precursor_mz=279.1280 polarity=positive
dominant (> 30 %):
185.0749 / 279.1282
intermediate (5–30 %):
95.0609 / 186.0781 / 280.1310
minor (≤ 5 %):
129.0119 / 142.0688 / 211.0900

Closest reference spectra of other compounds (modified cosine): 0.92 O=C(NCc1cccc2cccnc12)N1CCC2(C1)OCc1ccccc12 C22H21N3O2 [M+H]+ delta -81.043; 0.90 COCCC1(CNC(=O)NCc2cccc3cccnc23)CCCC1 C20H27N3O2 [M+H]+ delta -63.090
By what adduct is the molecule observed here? [M+H]+
Formulas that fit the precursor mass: C13H18N4OS (+2.1 ppm), C11H20FN2O3P (+4.2 ppm), C15H19ClN2O (+7.7 ppm); 21 CHNOPSFCl formulas within 10 ppm
Candidate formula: C13H18N4OS
Q: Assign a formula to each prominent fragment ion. 185.0749 C8H13N2OS+, 95.0609 C5H7N2+
Propose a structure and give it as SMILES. n1cc(C(C)NC(=O)c2cnc(C(C)(C)C)s2)c[nH]1
MS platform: Bruker timsTOF Pro 2
Which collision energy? 20 eV
Collision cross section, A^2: 173.8
